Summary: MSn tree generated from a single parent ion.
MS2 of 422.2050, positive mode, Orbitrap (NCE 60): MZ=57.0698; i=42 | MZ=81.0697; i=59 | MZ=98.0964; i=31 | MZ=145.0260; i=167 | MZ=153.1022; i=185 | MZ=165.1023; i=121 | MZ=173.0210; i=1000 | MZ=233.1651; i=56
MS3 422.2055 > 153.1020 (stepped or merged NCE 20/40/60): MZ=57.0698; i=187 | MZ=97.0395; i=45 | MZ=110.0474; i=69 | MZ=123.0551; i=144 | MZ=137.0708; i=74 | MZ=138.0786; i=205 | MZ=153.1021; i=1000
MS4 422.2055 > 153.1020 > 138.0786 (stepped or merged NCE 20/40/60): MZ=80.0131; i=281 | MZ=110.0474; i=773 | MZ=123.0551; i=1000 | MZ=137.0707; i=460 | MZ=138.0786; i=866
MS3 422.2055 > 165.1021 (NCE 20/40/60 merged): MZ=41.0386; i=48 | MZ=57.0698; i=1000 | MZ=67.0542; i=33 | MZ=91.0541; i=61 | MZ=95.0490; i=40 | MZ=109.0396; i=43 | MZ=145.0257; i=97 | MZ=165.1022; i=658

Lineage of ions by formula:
C22H27F3N3O2+ -(C14H14F3NO)-> C8H13N2O+ -(CH3)-> C7H10N2O+
C22H27F3N3O2+ -(C13H14F3NO)-> C9H13N2O+
Question: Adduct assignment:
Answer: [M+H]+
Question: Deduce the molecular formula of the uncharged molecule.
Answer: C22H26F3N3O2
Question: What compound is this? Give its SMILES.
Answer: N1(C(=O)c2ccccc2C(F)(F)F)CCC(Cn2nc(C(C)(C)C)ccc2=O)CC1
